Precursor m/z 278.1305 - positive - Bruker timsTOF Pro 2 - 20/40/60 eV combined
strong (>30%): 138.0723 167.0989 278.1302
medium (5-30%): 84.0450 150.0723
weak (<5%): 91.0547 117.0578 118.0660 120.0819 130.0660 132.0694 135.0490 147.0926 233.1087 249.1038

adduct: [M+H]+
formula: C14H16FN3O2
name: N-(5-fluoro-1,2,3,4-tetrahydroisoquinolin-6-yl)-5-oxopyrrolidine-2-carboxamide
smiles: O=C1CCC(C(=O)Nc2ccc3c(c2F)CCNC3)N1
